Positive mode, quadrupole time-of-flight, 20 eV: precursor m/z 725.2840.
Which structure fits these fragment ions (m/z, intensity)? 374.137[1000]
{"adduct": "[2M+Na]+", "formula": "C21H21NO4", "fragments": "374.137 C21H21NNaO4+", "rdbe": "12"}
